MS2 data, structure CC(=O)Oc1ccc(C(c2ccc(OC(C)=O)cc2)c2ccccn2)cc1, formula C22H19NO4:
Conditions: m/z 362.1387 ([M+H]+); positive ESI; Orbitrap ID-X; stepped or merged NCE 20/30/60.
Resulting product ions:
184.0755 <1.00> C12H10NO+
362.1379 <0.20> C22H20NO4+
226.0860 <0.15> C14H12NO2+
167.0729 <0.14> C12H9N+
183.0679 <0.13> C12H9NO+
156.0806 <0.02> C11H10N+
